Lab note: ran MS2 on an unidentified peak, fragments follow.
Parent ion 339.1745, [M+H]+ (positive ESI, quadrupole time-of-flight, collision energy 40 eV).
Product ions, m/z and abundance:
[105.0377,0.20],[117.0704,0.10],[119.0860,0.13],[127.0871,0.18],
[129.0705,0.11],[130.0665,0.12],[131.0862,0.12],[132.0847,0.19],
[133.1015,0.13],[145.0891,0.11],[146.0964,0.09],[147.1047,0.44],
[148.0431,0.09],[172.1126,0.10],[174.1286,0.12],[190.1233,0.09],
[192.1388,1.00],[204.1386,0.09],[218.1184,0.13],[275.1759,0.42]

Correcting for [M+H]+, the parent compound comes out at 339.1745 - 1.0073 = 338.1672 Da.
Candidates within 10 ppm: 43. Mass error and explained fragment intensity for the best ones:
C15H20F2N6O +1.6 ppm, 76%
C17H26N2O3S +2.4 ppm, 90%
C11H27N6O2PS +5.4 ppm, 84%
C17H23FN2O4 +9.0 ppm, 86%
Taking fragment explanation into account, C17H26N2O3S ranks highest (+2.4 ppm; RDBE 6).
So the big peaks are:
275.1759 C16H23N2O2+, loss of CH4OS
218.1184 C13H16NO2+, loss of C4H11NOS
192.1388 C12H18NO+, loss of C5H9NO2S
147.1047 C10H13N+, loss of C7H14NO3S
127.0871 C6H11N2O+, loss of C11H16O2S
119.0860 C9H11+, loss of C8H16N2O3S
105.0377 C4H9OS+, loss of C13H18N2O2
Pieces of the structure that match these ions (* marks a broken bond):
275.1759 *CC(C)NC(=O)N1CCOC(c2ccc(CC)cc2)C1
218.1184 *C(=O)N1CCOC(c2ccc(CC)cc2)C1
192.1388 *N1CCOC(c2ccc(CC)cc2)C1
119.0860 *C(*)c1ccc(CC)cc1
Record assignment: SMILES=CCc1ccc(C2CN(C(=O)NC(C)CS(C)=O)CCO2)cc1; formula=C17H26N2O3S
